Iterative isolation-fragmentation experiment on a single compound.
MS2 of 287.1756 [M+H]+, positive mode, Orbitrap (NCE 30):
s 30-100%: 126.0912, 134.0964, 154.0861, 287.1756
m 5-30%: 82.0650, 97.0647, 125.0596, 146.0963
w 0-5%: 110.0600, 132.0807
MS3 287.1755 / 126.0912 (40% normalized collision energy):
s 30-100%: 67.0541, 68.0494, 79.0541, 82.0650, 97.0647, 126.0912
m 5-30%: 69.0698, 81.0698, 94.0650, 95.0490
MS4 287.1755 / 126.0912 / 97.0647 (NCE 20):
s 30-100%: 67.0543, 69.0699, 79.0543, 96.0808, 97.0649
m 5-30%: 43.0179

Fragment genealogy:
C17H23N2O2+, minus C10H11NO gives C7H12NO+, minus CH3N gives C6H9O+
- MolecularFormula: C17H22N2O2
- Resolved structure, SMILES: O=C(N1CCc2ccccc2C1)C12CNCC1CCOC2
